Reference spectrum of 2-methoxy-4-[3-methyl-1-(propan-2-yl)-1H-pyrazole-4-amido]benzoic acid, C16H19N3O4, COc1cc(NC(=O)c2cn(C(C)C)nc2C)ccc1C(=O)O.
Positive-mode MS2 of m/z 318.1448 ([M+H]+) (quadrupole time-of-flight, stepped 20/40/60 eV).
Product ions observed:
mz  Relative
150.055  100
109.040  67
258.088  64
318.146  53
151.049  19
300.135  18
276.098  17
107.037  11
